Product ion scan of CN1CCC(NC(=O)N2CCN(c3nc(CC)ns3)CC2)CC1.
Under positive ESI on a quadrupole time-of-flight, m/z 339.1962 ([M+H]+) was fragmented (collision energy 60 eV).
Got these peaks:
Mz = [98.0975, 141.1032, 70.0665, 96.0817, 143.0282, 113.0720, 127.0328, 115.0334, 199.1021, 101.0175, 156.0599, 88.0223, 100.0224, 117.0495, 83.0741, 99.0564, 82.0661, 183.0708]
intensity = [100, 40, 14, 13, 8, 7, 4, 4, 4, 4, 4, 4, 3, 3, 3, 2, 2, 2]
Collision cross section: 178.0
